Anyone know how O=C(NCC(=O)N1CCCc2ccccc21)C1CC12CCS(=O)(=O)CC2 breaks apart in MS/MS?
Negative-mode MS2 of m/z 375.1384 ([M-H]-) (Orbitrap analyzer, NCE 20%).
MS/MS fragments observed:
375.1379 61
339.1345 27
329.1327 28
285.1436 3
257.1115 6
256.1088 3
242.0485 100
178.0867 16
132.0813 3
64.9697 8
63.9619 4
44.9977 4
